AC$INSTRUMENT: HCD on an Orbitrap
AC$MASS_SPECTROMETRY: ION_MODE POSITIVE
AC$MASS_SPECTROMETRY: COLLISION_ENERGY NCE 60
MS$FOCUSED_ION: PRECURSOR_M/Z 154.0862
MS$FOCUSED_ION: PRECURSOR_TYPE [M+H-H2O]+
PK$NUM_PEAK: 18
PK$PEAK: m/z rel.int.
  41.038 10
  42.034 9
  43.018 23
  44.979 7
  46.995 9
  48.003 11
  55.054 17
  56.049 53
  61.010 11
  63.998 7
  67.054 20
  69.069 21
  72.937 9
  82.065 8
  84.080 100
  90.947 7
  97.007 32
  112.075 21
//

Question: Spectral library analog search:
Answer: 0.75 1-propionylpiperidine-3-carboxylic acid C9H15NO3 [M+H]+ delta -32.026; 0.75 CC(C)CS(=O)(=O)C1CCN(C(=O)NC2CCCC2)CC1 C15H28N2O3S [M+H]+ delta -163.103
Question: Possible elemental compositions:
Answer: C8H13NO3 (-0.3 ppm)
Question: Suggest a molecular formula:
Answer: C8H13NO3
Question: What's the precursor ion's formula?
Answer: C8H12NO2+
Question: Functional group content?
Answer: carboxylic acid, amide, piperidine
Question: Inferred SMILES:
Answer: CC(=O)N1CCCC(C(=O)O)C1
Question: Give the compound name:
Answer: 1-acetylpiperidine-3-carboxylic acid
